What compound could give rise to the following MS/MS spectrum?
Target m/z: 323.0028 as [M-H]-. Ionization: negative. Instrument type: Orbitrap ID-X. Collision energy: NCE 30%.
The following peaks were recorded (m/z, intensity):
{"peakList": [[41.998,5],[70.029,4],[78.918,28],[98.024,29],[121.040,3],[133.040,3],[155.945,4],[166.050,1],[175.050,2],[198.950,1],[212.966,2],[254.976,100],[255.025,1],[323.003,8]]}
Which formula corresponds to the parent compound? C13H13BrN2O3. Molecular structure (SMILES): CC(O)(CNC(=O)c1cncc(Br)c1)c1ccco1.
